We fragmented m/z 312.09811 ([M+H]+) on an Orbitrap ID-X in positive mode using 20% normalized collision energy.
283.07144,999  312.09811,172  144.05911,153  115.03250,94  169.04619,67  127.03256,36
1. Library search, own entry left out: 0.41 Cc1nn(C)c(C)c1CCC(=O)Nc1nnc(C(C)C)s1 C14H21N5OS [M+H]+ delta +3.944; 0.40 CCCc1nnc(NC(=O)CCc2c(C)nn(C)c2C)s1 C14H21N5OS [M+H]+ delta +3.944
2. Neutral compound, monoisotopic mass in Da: 311.0904
3. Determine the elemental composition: C14H15F2N3OS
4. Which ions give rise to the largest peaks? 283.07144 C13H13F2N2OS+, 144.05911 C5H10N3S+, 115.03250 C4H7N2S+
5. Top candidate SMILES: NCCc1c[nH]c(=S)n1C1COc2c(F)cc(F)cc2C1
6. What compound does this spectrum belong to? Etamicastat
